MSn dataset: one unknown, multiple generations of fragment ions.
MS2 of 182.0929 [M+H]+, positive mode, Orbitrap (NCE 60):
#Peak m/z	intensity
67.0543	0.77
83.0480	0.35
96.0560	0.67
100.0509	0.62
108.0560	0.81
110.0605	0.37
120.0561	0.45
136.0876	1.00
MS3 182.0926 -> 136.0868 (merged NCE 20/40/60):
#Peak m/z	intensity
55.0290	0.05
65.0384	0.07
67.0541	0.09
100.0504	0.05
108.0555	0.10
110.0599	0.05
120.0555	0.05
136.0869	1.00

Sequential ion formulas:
C8H12N3O2+ -(CH2O2)-> C7H10N3+
- Which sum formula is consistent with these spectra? C8H11N3O2
- 2D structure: C1CC(C(=O)O)CCn2cnnc21
